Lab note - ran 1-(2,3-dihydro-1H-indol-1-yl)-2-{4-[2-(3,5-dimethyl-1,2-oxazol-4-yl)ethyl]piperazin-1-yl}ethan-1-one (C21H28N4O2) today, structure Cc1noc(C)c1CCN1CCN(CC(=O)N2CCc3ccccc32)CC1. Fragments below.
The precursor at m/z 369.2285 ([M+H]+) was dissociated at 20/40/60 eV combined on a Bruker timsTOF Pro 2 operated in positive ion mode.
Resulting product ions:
70.0663 5 C4H8N+
82.0661 22 C5H8N+
97.0766 4 C5H9N2+
98.0845 11 C5H10N2+
111.0924 7 C6H11N2+
124.0764 41 C7H10NO+
179.1187 7 C10H15N2O+
179.1425 3
181.1343 2 C10H17N2O+
222.1609 100 C12H20N3O+
369.2292 95 C21H29N4O2+
CCS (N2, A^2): 188.2
